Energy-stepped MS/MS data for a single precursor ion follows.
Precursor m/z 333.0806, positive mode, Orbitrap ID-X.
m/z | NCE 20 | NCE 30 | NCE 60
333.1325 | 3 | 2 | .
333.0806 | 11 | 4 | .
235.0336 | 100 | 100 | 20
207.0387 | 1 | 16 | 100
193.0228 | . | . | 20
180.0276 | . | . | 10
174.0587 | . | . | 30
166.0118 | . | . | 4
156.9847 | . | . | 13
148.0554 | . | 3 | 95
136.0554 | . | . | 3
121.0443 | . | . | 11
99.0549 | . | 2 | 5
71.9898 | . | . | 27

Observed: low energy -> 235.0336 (C11H8FN2OS+) base peak; high energy -> 207.0387 (C10H8FN2S+) base peak.
ADDUCT	[M+H]+
FRAGMENTS	235.0336 C11H8FN2OS+, 207.0387 C10H8FN2S+, 193.0228 C9H6FN2S+, 71.9898 C2H2NS+
FORMULA	C15H13FN4O2S
SMILES	Cc1cc(NC(=O)CSc2nccn2-c2ccc(F)cc2)no1
